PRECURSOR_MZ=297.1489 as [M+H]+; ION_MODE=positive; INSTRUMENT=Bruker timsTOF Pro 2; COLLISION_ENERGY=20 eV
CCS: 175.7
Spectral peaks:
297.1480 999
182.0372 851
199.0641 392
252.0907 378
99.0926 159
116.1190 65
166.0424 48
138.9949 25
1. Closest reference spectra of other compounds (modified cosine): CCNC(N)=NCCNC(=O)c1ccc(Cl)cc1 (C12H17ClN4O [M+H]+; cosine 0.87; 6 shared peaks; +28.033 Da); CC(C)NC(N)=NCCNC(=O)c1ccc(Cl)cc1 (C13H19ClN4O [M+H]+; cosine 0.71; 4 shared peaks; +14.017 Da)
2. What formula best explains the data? C14H21ClN4O
3. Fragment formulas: 252.0907 C12H15ClN3O+, 182.0372 C9H9ClNO+, 166.0424 C9H9ClN+, 116.1190 C5H14N3+, 99.0926 C5H11N2+
4. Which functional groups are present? amide, guanidine, benzene ring, aryl chloride
5. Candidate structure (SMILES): CCNC(=NCCNC(=O)c1ccc(Cl)cc1)NCC
